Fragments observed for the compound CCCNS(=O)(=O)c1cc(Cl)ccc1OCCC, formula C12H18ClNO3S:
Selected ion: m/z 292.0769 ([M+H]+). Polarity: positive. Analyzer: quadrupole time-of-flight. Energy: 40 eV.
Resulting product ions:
146.9666 27 C5H4ClOS+
142.9896 100
130.9718 18 C5H4ClS+
126.9962 15 C6H4ClO+
114.9959 23
98.9992 51 C5H4Cl+
